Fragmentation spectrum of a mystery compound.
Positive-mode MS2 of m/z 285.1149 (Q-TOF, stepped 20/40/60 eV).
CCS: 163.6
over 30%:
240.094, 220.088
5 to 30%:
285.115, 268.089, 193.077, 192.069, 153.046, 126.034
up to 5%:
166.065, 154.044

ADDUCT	[M+H]+
FORMULA	C15H13FN4O
RDBE	11
GROUPS	amide, aniline nitrogen, nitrile, benzene ring, pyridine, pyrrolidine
SMILES	N#Cc1cc(N2CC(F)CC2C(N)=O)nc2ccccc12
